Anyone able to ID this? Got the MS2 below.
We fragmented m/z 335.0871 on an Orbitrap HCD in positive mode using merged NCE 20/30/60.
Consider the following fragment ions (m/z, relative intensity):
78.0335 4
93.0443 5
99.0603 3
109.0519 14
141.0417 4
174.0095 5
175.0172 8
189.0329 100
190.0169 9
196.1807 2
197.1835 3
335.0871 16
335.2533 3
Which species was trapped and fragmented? [M+H]+. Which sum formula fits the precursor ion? C13H17F2N2O4S+. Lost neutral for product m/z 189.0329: C7H8F2O. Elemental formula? C13H16F2N2O4S. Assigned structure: COc1ccc(S(=O)(=O)NC(=O)C2CCC(F)(F)CC2)cn1.
